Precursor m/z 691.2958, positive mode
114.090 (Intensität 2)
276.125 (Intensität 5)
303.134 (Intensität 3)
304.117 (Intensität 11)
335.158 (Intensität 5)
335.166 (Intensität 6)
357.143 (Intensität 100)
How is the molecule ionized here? [2M+Na]+
Provide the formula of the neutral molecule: C17H22N2O5
Double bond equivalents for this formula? 8
Structural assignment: CNC(=O)C1(COC)CCCN1C(=O)Cc1ccc2c(c1)OCO2
MS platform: Bruker timsTOF Pro 2
CE: 40 eV
CCS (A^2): 246.8
